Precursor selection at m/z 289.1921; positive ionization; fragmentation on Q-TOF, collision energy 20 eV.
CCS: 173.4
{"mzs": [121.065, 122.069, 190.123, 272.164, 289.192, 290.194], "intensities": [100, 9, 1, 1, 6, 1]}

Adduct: [M+H]+
Neutral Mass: 288.1838
Formula: C17H24N2O2
Diagnostic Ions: 121.065 = methoxybenzyl
Smiles: COc1ccc(CN(C(=O)CC2(N)CCC2)C2CC2)cc1
Name: 2-(1-aminocyclobutyl)-N-cyclopropyl-N-[(4-methoxyphenyl)methyl]acetamide
